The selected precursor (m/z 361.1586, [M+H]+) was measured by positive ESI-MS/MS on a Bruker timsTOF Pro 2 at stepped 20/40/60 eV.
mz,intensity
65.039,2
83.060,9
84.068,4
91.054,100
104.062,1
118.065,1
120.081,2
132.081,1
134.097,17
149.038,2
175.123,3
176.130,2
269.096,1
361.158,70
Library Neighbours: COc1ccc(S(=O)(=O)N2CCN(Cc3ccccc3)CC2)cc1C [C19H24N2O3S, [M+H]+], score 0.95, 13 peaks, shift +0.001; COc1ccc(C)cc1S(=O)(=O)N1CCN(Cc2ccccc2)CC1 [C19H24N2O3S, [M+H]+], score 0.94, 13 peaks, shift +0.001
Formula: C19H24N2O3S
Fragments: 134.097 C9H12N+; 91.054 C7H7+; 83.060 C4H7N2+
Diagnostic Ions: 91.054 = benzyl/tropylium
Smiles: CCOc1ccc(S(=O)(=O)N2CCN(Cc3ccccc3)CC2)cc1
Name: 1-benzyl-4-(4-ethoxybenzenesulfonyl)piperazine
